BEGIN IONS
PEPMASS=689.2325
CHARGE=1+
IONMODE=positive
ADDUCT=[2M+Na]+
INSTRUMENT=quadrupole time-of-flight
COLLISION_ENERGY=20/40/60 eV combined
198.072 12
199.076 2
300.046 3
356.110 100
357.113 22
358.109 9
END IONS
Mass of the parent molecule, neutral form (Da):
333.1210
Which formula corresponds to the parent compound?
C15H21F2NO3S
State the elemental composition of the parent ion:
C30H42F4N2NaO6S2+
Structure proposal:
CC(C)(C)N(CCS(C)(=O)=O)C(=O)Cc1ccc(F)c(F)c1
